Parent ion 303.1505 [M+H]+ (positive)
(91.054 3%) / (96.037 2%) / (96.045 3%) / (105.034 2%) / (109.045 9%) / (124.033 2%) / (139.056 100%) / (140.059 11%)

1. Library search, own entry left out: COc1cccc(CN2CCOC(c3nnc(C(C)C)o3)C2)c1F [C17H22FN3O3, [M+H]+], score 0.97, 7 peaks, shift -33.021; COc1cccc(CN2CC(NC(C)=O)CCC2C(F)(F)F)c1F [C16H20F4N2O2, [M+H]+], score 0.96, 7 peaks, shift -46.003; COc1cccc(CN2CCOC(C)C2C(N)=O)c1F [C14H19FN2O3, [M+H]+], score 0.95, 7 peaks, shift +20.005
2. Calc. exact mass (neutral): 302.1431
3. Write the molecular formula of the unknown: C17H19FN2O2
4. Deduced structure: c1ccncc1OC1CCN(Cc2cccc(OC)c2F)C1
5. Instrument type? Bruker timsTOF Pro 2
6. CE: 40 eV
7. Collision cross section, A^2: 159.7
